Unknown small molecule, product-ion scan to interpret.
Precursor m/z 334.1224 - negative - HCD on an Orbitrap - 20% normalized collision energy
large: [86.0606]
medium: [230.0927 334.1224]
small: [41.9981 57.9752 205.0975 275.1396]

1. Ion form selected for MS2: [M-H]-
2. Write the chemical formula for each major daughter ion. 86.0606 C4H8NO-
3. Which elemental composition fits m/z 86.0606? C4H8NO-
4. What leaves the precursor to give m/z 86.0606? C12H12N2O2S
5. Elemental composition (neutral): C16H21N3O3S
6. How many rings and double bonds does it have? 8
7. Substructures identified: amide; aniline nitrogen; benzene ring; morpholine
8. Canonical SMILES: CC(C)C(=O)NC(=S)Nc1ccccc1C(=O)N1CCOCC1
